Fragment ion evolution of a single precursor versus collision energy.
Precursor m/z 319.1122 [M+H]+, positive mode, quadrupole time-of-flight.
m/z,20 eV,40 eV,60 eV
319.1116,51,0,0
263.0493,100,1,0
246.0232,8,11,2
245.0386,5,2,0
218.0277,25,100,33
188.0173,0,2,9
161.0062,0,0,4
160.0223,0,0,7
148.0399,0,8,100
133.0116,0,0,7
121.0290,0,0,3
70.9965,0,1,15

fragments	263.0493 C12H11N2O3S+; 246.0232 C12H8NO3S+; 218.0277 C11H8NO2S+
formula	C16H18N2O3S
smiles	CC(C)(C)NC(=O)Cc1csc(-c2ccc3c(c2)OCO3)n1
